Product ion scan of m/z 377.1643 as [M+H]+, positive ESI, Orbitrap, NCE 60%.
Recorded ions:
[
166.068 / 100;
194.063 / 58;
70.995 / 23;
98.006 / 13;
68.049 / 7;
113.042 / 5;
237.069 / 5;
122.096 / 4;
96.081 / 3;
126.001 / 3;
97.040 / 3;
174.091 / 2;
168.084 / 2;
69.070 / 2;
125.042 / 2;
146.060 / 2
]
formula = C18H24N4O3S
groups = amide, alcohol, pyrrolidine, thiazole
smiles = CCc1nnc(C2CC(O)CN2C(=O)c2sc(C3CCCC3)nc2C)o1
name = (3R,5R)-1-(2-cyclopentyl-4-methyl-1,3-thiazole-5-carbonyl)-5-(5-ethyl-1,3,4-oxadiazol-2-yl)pyrrolidin-3-ol
